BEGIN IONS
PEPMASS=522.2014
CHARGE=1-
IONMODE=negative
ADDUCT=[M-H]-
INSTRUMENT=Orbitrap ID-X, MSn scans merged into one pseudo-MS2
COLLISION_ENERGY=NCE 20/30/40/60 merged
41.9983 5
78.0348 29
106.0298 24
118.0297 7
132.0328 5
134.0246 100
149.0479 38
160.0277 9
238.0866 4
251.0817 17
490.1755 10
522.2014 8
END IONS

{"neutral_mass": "523.2107", "candidate_formulas": "C21H39Cl2N7S2 (+0.3 ppm), C22H36F2N3O5PS (+1.0 ppm), C24H29ClF3N7O (+2.4 ppm), C31H29N3O5 (-3.9 ppm), C18H39ClFN5O5S2 (+4.1 ppm); 169 CHNOPSFCl formulas within 5 ppm", "formula": "C31H29N3O5", "precursor_ion": "C31H28N3O5-", "fragments": "251.0817 C15H11N2O2-, 149.0479 C8H7NO2-, 134.0246 C7H4NO2-, 106.0298 C6H4NO-, 78.0348 C5H4N-", "class": "Diazanaphthalenes / Benzodiazines", "smiles": "c12cccc(O)c1C(=O)N(Cc1ccccc1)C(c1ccc(OC)c(COc3ccc(NC(C)=O)cc3)c1)N2"}
